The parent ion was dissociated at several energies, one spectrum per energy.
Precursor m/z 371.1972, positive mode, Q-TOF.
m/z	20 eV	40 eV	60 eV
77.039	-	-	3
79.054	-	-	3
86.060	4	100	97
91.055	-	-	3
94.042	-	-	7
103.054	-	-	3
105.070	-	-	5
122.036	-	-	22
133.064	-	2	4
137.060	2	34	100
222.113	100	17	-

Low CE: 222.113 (C12H16NO3+) most intense. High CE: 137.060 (C8H9O2+) most intense.
Anyone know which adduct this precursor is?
[M+H]+
Peak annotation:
222.113 C12H16NO3+, 137.060 C8H9O2+, 122.036 C7H6O2+, 86.060 C4H8NO+
Chemical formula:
C21H26N2O4
Candidate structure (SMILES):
CCNC(=O)COc1ccc(CNC2c3ccccc3CC2O)cc1OC
